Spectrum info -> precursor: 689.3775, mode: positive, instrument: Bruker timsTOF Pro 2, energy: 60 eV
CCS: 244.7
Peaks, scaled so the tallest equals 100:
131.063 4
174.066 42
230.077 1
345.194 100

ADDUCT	[2M+H]+
FORMULA	C18H24N4O3
FRAGMENTS	345.194 C18H25N4O3+; 174.066 C9H8N3O+
SMILES	O=C(NCc1ccn2ccnc2c1)N1CCOCC2(CCOCC2)C1
NAME	N-({imidazo[1,2-a]pyridin-7-yl}methyl)-3,8-dioxa-11-azaspiro[5.6]dodecane-11-carboxamide
